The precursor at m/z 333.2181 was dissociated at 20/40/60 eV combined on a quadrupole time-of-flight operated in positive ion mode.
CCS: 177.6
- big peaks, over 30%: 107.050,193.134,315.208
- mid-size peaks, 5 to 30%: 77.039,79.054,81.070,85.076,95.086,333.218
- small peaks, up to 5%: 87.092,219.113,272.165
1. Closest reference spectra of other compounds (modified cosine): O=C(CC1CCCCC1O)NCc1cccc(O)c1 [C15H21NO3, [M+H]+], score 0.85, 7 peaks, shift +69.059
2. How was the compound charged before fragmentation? [M+H]+
3. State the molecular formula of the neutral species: C19H28N2O3
4. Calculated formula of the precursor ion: C19H29N2O3+
5. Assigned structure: O=C(CC1(O)CCCCC1)N1CCN(Cc2cccc(O)c2)CC1
